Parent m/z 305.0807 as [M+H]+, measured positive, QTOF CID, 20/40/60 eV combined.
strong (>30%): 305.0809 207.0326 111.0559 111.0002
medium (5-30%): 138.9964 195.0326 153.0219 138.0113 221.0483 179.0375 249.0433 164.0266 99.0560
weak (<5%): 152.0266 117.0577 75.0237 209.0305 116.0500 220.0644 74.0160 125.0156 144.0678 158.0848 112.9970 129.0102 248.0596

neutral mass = 304.0727
precursor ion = C14H14ClN4O2+
fragments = 221.0483 C11H10ClN2O+; 207.0326 C10H8ClN2O+; 195.0326 C9H8ClN2O+; 179.0375 C9H8ClN2+; 153.0219 C7H6ClN2+; 111.0559 C5H7N2O+; 111.0002 C6H4Cl+; 99.0560 C4H7N2O+
formula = C14H13ClN4O2
rdbe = 10
groups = benzene ring, aryl chloride
smiles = n1nc(-c2cccc(Cl)c2)oc1CCCc1nc(C)no1
